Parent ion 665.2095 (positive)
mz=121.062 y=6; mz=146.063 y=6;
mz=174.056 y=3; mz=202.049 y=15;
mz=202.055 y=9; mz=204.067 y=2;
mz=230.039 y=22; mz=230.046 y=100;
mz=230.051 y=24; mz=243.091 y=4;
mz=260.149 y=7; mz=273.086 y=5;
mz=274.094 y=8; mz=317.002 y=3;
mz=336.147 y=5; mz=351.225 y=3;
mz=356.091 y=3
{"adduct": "[2M+H]+", "formula": "C16H16N2O6", "fragments": "273.086 C14H13N2O4+, 230.046 C12H8NO4+, 202.049 C11H8NO3+", "smiles": "CN(CCC(=O)O)C(=O)c1ncoc1-c1ccc2c(c1)OCCO2", "instrument": "Bruker timsTOF Pro 2", "collision_energy": "60 eV", "ccs": "251.9"}
